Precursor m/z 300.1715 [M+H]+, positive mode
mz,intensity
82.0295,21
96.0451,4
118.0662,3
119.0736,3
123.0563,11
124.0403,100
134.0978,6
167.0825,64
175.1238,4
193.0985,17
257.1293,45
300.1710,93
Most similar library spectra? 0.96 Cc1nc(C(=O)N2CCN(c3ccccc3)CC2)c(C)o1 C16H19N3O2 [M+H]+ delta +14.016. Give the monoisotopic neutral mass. 299.1634. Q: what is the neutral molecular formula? C17H21N3O2. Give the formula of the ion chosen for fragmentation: C17H22N3O2+. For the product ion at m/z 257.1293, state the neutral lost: C2H5N. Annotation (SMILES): c1ccc(C)cc1N1CCN(C(=O)c2nc(C)oc2C)CC1. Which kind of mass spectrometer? Bruker timsTOF Pro 2. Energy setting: stepped 20/40/60 eV. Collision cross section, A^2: 177.4.
